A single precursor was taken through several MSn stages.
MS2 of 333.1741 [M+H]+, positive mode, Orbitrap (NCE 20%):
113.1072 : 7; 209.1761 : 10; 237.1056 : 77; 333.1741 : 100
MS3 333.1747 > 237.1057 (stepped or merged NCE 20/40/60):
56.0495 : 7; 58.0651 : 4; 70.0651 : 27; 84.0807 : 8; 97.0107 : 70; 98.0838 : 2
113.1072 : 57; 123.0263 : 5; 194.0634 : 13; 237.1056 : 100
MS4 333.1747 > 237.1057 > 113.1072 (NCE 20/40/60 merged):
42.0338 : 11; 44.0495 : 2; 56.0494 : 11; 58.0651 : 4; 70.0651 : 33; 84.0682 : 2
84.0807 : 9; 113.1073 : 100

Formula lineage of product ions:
C17H25N4OS+ -(C5H8N2)-> C12H17N2OS+ -(C6H4OS)-> C6H13N2+
{"formula": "C17H24N4OS", "smiles": "Cc1cc(C)n(CCN2CCN(C(=O)Cc3cccs3)CC2)n1"}
